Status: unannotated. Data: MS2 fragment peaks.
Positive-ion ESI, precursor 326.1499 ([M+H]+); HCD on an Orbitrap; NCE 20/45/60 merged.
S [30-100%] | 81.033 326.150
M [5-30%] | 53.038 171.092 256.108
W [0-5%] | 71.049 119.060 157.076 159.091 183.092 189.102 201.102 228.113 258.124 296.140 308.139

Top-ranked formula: C18H19N3O3. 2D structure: O=C(Cn1c(C2CCCO2)nc2ccccc21)NCc1ccco1.
